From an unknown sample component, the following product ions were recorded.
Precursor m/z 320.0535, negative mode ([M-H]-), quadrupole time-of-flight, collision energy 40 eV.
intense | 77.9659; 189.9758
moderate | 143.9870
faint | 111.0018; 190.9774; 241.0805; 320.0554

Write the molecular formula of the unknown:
C14H15N3O2S2
Write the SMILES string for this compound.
NS(=O)(=O)c1cnc(N2CC=C(c3ccccc3)CC2)s1
